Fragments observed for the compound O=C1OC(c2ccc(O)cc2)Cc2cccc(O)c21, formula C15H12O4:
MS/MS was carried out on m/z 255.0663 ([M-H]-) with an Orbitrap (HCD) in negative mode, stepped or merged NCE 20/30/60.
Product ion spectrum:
93.0343	4
119.0500	3
121.0293	2
143.0499	12
167.0499	3
169.0656	5
181.0655	2
196.0523	2
209.0602	7
210.0679	2
211.0758	100
237.0549	2
255.0652	31
